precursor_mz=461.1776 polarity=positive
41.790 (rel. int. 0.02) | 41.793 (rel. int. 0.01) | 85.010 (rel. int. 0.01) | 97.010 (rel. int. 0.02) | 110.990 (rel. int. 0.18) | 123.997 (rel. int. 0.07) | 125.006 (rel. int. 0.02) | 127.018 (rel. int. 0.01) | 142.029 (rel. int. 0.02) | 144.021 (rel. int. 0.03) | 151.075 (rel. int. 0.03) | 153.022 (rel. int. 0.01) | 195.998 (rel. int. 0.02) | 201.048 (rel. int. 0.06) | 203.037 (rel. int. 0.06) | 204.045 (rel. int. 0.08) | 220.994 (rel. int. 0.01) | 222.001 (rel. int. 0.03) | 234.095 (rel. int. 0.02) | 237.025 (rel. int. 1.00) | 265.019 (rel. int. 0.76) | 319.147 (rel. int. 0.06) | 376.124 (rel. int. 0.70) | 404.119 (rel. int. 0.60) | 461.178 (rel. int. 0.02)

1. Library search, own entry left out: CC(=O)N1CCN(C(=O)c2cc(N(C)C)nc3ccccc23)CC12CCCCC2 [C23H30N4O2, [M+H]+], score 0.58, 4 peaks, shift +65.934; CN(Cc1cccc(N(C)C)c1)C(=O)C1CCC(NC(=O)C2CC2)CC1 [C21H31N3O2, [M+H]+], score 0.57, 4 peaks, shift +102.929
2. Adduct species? [M+H]+
3. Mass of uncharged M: 460.1700
4. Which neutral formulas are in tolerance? C23H29ClN4O2S (+0.8 ppm), C19H27F2N4O5P (+3.5 ppm), C20H28Cl2F2N6 (-3.8 ppm), C17H31Cl2F5N2O2 (+4.5 ppm); 131 CHNOPSFCl formulas within 5 ppm
5. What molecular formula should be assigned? C23H29ClN4O2S
6. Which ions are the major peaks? 404.119 C20H23ClN3O2S+, 376.124 C19H23ClN3OS+, 265.019 C12H10ClN2OS+, 237.025 C11H10ClN2S+, 110.990 C5H3OS+
7. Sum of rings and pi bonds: 11
8. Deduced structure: Cc1ncc(Cl)cc1NCc1ccc(C(=O)NC(CC2CCCC2)C(=O)NC2CC2)s1
9. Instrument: Orbitrap ID-X
10. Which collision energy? NCE 20/30/60 merged
